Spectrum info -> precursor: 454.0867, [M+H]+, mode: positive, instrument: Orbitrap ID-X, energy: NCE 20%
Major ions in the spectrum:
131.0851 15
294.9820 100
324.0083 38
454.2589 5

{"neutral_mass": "453.0793", "candidate_formulas": "C20H18F3N3O2S2 (+0.4 ppm), C10H16F5N9O2S2 (+1.3 ppm), C23H18ClFN3O2P (-3.3 ppm), C20H22Cl2N3O3P (+4.1 ppm); 164 CHNOPSFCl formulas within 5 ppm", "formula": "C20H18F3N3O2S2", "precursor_ion": "C20H19F3N3O2S2+", "fragments": "324.0083 C10H9F3N3O2S2+, 294.9820 C9H6F3N2O2S2+, 131.0851 C10H11+", "groups": "sulfonamide; benzene ring; thiophene; pyrazole; trifluoromethyl", "smiles": "Cc1sc(-c2cc(C(F)(F)F)[nH]n2)cc1S(=O)(=O)N1CC=C(c2ccccc2)CC1"}
